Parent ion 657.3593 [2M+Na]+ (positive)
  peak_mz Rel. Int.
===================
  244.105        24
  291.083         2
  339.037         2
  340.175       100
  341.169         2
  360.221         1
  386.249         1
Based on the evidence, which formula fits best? C16H23N5O2. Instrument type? Bruker timsTOF Pro 2. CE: 40 eV. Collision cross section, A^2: 244.6.
